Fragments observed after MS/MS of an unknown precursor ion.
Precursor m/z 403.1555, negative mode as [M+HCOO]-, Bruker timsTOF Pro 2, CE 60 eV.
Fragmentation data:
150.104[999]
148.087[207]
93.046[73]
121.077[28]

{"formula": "C19H23ClN4O", "smiles": "O=C(NC1CC(c2ccc(Cl)cc2)C1)N1CCC(c2ccn[nH]2)CC1"}
